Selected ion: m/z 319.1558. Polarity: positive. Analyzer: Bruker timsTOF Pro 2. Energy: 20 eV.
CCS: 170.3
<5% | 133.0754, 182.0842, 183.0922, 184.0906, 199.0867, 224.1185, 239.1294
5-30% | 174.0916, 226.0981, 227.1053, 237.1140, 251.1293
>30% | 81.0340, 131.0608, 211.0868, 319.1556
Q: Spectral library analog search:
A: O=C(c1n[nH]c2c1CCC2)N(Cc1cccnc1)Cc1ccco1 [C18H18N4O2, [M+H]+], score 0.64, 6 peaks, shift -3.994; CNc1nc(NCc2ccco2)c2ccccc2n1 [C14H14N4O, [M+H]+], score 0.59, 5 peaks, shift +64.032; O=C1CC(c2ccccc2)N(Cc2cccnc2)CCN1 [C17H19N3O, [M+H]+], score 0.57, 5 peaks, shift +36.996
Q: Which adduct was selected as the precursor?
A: [M+H]+
Q: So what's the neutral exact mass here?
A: 318.1481
Q: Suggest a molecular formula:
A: C19H18N4O
Q: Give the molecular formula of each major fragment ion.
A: 211.0868 C13H11N2O+; 131.0608 C8H7N2+; 81.0340 C5H5O+
Q: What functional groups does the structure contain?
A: tertiary amine, pyridine, furan, imidazole
Q: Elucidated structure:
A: c1cncc(CN(Cc2cn3ccccc3n2)Cc2ccco2)c1
Q: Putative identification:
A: [(furan-2-yl)methyl]({imidazo[1,2-a]pyridin-2-yl}methyl)[(pyridin-3-yl)methyl]amine
